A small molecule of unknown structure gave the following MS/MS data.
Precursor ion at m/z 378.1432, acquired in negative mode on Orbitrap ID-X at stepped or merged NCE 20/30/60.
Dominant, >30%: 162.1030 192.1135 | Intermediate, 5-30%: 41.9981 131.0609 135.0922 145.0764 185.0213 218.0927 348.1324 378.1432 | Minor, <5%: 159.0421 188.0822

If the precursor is [M-H]-, then M = 378.1432 + 1.0073 = 379.1505 Da.
5 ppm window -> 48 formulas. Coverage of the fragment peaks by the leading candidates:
C17H17N9O2 -0.1 ppm, 97%
C19H20F3N3O2 -0.8 ppm, 100%
C14H26N3O7P -1.0 ppm, 96%
C14H18FN9O3 -3.1 ppm, 100%
C16H21F4N3O3 -3.8 ppm, 100%
Fragment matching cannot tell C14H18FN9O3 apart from C19H20F3N3O2; the correct formula is C19H20F3N3O2 (-0.8 ppm, RDBE 10).
Main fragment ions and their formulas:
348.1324 C18H17F3N3O-, loss of formaldehyde (CH2O)
218.0927 C11H12N3O2-, loss of C8H7F3
192.1135 C10H14N3O-, loss of C9H5F3O
162.1030 C9H12N3-, loss of C10H7F3O2
159.0421 C8H6F3-, loss of C11H13N3O2
145.0764 C9H9N2-, loss of C10H10F3NO2
135.0922 C8H11N2-, loss of C11H8F3NO2
131.0609 C8H7N2-, loss of C11H12F3NO2
41.9981 CNO-, loss of C18H19F3N2O; cyanate
The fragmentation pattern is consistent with O=C(Cc1ccc(C(F)(F)F)cc1)N1CCc2[nH]cnc2C12CCOCC2, formula C19H20F3N3O2.
